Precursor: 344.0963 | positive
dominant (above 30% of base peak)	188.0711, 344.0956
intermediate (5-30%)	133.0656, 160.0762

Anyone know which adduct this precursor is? [M+H]+
Exact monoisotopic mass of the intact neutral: 343.0878
So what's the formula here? C18H17NO4S
What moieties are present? sulfone, methoxy, benzene ring
Top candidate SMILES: COc1ccc(-c2nc(CS(=O)(=O)c3ccc(C)cc3)co2)cc1
Which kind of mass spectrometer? Bruker timsTOF Pro 2
Energy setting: 20 eV
Collision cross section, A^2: 179.6
